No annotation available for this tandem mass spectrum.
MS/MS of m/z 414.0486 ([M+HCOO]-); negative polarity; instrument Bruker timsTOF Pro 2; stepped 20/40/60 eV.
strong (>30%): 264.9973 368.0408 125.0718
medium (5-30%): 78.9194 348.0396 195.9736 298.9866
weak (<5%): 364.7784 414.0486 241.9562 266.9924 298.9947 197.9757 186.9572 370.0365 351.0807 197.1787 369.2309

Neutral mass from [M+HCOO]-: 414.0486 - 44.9982 = 369.0504 Da.
Elemental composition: C15H17BrFN3O2, +4.3 ppm, RDBE 8.
How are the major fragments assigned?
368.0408 C15H16BrFN3O2-, loss of formic acid from the adduct (CH2O2)
264.9973 C11H10BrN2O-, loss of C5H8FNO3
125.0718 C6H9N2O-, loss of C10H9BrFNO3
78.9194 Br-, loss of C16H18FN3O4; bromide
Interpreted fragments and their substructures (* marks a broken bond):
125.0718 *N1CC(=O)N(C2CC2)C1
The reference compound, O=C(NCCc1cc(Br)ccc1F)N1CC(=O)N(C2CC2)C1, has the formula C15H17BrFN3O2.
